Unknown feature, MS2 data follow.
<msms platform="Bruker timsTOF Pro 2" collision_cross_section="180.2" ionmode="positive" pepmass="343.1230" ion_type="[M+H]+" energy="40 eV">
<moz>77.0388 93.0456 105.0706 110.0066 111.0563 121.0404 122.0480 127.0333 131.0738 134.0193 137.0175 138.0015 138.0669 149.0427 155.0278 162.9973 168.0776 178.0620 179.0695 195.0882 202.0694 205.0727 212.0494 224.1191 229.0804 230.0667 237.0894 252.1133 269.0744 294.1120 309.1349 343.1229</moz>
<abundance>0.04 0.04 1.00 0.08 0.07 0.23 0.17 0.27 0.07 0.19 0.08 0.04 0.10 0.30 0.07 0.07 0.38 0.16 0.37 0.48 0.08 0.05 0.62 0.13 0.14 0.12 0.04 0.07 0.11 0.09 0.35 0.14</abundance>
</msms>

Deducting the [M+H]+ adduct from the precursor gives 343.1230 - 1.0073 = 342.1157 Da.
Note: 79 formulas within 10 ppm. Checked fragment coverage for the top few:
C9H20ClFN8OS +1.1 ppm, 81%
C14H19FN4O3S -1.4 ppm, 88%
C17H18N4O2S +2.0 ppm, 98%
C12H19ClN8S +4.5 ppm, 94%
Since C17H18N4O2S explains more fragment intensity than any rival, it was chosen (+2.0 ppm, RDBE 11).
Given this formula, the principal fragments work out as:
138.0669 C6H8N3O+, loss of C11H11NOS
122.0480 C6H6N2O+, loss of C11H13N2OS
121.0404 C6H5N2O+, loss of C11H14N2OS
111.0563 C5H7N2O+, loss of C12H12N2OS
105.0706 C8H9+, loss of C9H10N4O2S
93.0456 C5H5N2+, loss of C12H14N2O2S
77.0388 C6H5+, loss of C11H14N4O2S; phenyl
Substructures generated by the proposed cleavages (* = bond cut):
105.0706 *Cc1cccc(C)c1
77.0388 *c1cccc(*)c1
Record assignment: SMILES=Cc1cccc(Cc2nc(-c3c(N)n(C)c(=O)n(C)c3=O)cs2)c1; formula=C17H18N4O2S
Caveat: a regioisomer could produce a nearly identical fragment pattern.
